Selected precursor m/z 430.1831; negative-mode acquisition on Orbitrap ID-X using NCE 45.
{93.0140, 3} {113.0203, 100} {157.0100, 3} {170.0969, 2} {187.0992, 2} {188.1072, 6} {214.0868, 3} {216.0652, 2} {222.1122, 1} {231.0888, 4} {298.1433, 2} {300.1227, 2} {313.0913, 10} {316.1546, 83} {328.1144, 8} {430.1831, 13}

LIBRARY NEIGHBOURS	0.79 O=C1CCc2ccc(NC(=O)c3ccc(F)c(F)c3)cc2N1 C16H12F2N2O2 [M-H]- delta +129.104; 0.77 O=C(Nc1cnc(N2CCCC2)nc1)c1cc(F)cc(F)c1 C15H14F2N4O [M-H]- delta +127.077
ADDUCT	[M-H]-
FORMULA	C24H27F2NO4
FRAGMENTS	316.1546 C18H22NO4-; 188.1072 C12H14NO-; 113.0203 C6H3F2-
GROUPS	ester, ketone, benzene ring, aryl fluoride
SMILES	c1(F)ccc(C2C(C(=O)OCC3CCCO3)=C(C)NC3=C2C(=O)CC(C)(C)C3)cc1F
